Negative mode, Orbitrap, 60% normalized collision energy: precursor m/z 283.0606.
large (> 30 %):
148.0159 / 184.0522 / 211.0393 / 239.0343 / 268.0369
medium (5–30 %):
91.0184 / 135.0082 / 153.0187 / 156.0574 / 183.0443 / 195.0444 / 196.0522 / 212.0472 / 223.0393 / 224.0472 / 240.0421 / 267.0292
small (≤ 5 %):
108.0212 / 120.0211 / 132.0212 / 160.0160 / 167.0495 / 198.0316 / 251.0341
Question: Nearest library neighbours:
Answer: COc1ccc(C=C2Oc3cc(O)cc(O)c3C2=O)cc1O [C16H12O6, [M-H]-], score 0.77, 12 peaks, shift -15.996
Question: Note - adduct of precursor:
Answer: [M-H]-
Question: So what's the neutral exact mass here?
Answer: 284.0685
Question: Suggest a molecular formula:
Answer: C16H12O5
Question: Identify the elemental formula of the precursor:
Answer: C16H11O5-
Question: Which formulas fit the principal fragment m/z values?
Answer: 268.0369 C15H8O5-, 267.0292 C15H7O5-, 240.0421 C14H8O4-, 239.0343 C14H7O4-, 91.0184 C6H3O-
Question: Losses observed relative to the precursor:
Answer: CH3 (a methyl radical) to 268.0369
Question: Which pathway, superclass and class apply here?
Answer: Shikimates and Phenylpropanoids > Isoflavonoids > Isoflavones
Question: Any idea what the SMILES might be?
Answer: COc1cc(-c2coc3cc(O)ccc3c2=O)ccc1O
Question: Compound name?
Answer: 3'-Methoxydaidzein
Question: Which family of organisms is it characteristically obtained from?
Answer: Fabaceae
